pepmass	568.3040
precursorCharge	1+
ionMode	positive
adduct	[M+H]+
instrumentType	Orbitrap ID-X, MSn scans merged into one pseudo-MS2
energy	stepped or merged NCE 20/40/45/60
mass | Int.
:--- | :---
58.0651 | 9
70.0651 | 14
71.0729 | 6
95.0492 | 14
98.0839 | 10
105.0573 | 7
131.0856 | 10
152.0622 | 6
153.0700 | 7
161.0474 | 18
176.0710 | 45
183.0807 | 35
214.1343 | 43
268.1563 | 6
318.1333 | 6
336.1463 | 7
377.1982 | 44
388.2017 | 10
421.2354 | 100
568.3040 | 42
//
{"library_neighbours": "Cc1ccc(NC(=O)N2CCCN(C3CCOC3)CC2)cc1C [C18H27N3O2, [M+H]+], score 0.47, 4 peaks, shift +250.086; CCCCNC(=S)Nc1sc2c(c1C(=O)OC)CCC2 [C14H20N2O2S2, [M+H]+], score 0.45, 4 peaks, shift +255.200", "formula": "C32H37N7O3", "precursor_ion": "C32H38N7O3+", "class": "Organoheterocyclic compounds > Diazinanes > Piperazines", "smiles": "COc1ccc(N(C(=O)Nc2c(C)cccc2C)c2cc(Nc3ccc(N4CCN(C)CC4)cc3)ncn2)c(OC)c1", "name": "HG-9-91-01"}
